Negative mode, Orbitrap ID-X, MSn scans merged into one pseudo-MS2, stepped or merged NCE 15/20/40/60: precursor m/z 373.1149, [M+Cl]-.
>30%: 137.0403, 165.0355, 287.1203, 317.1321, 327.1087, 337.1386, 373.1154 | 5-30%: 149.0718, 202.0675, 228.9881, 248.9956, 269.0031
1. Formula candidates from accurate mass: C15H25F2O4P (-1.0 ppm), C16H25ClF2O3 (-1.6 ppm), C10H20F2N8OS (+1.8 ppm), C17H20F2N2O3 (+3.8 ppm); 26 CHNOPSFCl formulas within 5 ppm
2. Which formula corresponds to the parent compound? C17H20F2N2O3
3. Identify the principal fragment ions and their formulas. 337.1386 C17H19F2N2O3-; 317.1321 C17H18FN2O3-; 287.1203 C16H16FN2O2-; 202.0675 C12H9FNO-
4. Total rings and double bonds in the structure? 8
5. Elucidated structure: CC(C)N1C(=O)CCC1C(=O)NC1(c2c(F)cccc2F)COC1
